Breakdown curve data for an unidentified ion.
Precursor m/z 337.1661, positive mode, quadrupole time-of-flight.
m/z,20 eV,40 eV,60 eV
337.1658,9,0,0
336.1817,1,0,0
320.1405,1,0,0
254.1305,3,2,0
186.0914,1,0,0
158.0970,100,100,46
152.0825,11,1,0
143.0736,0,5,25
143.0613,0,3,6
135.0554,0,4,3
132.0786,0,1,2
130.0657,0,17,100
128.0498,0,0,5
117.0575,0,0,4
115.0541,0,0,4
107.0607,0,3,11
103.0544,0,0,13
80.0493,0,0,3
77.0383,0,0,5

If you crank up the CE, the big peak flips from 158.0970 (C11H12N+) to 130.0657 (C9H8N+).
ADDUCT	[M+H]+
FORMULA	C19H20N4O2
SMILES	CCn1cc(CC(=O)Nc2ccc(NC(N)=O)cc2)c2ccccc21
